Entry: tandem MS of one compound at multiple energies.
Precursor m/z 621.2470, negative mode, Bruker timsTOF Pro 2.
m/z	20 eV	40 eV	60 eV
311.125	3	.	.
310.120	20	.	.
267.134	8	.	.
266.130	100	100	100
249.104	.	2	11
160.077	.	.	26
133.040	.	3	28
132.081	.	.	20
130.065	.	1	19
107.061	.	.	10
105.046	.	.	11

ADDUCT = [2M-H]-
FRAGMENTS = 310.120 C17H16N3O3-; 266.130 C16H16N3O-; 249.104 C16H13N2O-; 160.077 C10H10NO-; 133.040 C7H5N2O-; 132.081 C9H10N-; 130.065 C9H8N-; 105.046 C6H5N2-
FORMULA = C17H17N3O3
SMILES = O=C(O)C1c2ccccc2CCN1C(=O)CCc1ccncn1
